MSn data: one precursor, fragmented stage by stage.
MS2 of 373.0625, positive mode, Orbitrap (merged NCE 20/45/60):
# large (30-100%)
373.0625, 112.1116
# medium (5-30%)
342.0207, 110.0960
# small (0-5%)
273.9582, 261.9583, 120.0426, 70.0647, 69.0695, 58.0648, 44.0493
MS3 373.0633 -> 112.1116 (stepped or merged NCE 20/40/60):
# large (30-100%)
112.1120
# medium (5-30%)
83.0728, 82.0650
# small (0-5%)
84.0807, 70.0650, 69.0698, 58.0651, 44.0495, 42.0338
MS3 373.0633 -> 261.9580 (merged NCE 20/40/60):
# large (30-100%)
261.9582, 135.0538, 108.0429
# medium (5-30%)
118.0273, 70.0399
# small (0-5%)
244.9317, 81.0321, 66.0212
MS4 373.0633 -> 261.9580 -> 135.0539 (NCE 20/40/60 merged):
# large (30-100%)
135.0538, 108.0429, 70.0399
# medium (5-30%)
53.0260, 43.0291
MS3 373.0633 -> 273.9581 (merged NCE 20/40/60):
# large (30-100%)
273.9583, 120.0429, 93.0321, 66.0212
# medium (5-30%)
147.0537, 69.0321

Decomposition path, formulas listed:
C12H18IN6+ -(C5H4IN5)-> C7H14N+
C12H18IN6+ -(C7H13N)-> C5H5IN5+ -(I)-> C5H5N5+
C12H18IN6+ -(C6H13N)-> C6H5IN5+
Give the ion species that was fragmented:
[M+H]+
Identify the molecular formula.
C12H17IN6
What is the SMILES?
CN1CCC(Cn2nc(I)c3c(N)ncnc32)CC1
